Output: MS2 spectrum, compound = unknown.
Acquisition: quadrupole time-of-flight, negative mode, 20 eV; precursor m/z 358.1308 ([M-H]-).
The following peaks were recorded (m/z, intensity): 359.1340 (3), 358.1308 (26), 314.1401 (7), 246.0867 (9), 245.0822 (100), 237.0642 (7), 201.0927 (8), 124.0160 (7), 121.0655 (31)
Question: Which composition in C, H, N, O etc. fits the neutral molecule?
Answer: C19H21NO6
Question: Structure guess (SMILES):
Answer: Cc1ccc(OCc2ccc(C(=O)N3CCOCC3C(=O)O)o2)c(C)c1
